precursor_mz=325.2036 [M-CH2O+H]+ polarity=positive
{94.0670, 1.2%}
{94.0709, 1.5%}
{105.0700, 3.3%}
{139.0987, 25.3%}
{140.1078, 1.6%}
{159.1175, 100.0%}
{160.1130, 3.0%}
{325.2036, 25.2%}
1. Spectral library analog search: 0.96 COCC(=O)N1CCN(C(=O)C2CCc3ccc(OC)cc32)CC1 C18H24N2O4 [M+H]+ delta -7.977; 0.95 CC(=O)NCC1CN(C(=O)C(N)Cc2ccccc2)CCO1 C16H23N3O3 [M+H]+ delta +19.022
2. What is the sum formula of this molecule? C20H26N4O2
3. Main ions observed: 159.1175 C12H15+; 139.0987 C6H11N4+; 105.0700 C8H9+
4. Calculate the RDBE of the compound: 10
5. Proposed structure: COC1CN(C(=O)C2(c3cccc(C)c3)CCCC2)CC1c1c[nH]nn1
6. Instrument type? Bruker timsTOF Pro 2
7. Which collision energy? 20 eV
8. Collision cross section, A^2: 176.4
